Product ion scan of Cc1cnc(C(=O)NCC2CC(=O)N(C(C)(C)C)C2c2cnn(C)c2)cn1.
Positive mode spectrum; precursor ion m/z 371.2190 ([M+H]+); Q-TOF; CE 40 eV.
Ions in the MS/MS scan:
│ m/e │ I │
│ 121.0407 │ 13 │
│ 121.0769 │ 20 │
│ 133.0770 │ 40 │
│ 135.0928 │ 14 │
│ 150.0675 │ 12 │
│ 161.0720 │ 57 │
│ 166.0984 │ 21 │
│ 178.0985 │ 100 │
CCS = 190.8
